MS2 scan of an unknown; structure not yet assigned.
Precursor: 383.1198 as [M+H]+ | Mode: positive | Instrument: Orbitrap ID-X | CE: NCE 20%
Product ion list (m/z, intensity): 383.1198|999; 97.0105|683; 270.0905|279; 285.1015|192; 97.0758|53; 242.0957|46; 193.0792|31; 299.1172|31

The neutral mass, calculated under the [M+H]+ assumption, is 383.1198 - 1.0073 = 382.1125 Da.
Filtering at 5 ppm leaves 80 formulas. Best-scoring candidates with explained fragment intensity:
C14H24FN2O5PS -0.6 ppm, 96%
C13H20F2N4O5S +0.7 ppm, 100%
C15H24ClFN2O4S -1.1 ppm, 100%
C16H22N4O3S2 -2.1 ppm, 100%
Tied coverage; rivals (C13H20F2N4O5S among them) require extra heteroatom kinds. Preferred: C16H22N4O3S2, -2.1 ppm, RDBE 8.
The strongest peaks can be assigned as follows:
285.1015 C11H17N4O3S+, loss of C5H6S
270.0905 C11H16N3O3S+, loss of C5H7NS
242.0957 C10H16N3O2S+, loss of C6H7NOS
97.0758 C5H9N2+, loss of C11H14N2O3S2
97.0105 C5H5S+, loss of C11H18N4O3S
Identified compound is 1-[(1-ETHYL-1H-IMIDAZOL-4-YL)SULFONYL]-N-[(THIOPHEN-2-YL)METHYL]PIPERIDINE-4-CARBOXAMIDE; C16H22N4O3S2; CCn1cnc(S(=O)(=O)N2CCC(C(=O)NCc3cccs3)CC2)c1
Other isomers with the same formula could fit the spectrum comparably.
